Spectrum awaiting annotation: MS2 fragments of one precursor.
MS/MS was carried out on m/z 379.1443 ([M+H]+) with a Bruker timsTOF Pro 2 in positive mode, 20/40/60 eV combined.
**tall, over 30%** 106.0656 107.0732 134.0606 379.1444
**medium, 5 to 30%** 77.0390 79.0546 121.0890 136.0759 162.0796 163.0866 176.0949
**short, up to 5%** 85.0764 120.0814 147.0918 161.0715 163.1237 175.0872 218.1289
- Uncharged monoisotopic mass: 378.1362
- Which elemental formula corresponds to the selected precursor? C17H23N4O4S+
- Which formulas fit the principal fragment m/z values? 134.0606 C8H8NO+; 107.0732 C7H9N+; 106.0656 C7H8N+
- Suggest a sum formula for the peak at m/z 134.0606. C8H8NO+
- Neutral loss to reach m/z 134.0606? C9H15N3O3S
- What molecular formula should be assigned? C17H22N4O4S
- What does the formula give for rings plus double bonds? 9
- Which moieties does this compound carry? amide; sulfonamide; pyridine; piperazine
- Top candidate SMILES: Cc1ccc(C(=O)N2CCN(S(=O)(=O)c3c(C)noc3C)CC2)c(C)n1
- Compound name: 1-[(3,5-dimethyl-1,2-oxazol-4-yl)sulfonyl]-4-(2,6-dimethylpyridine-3-carbonyl)piperazine
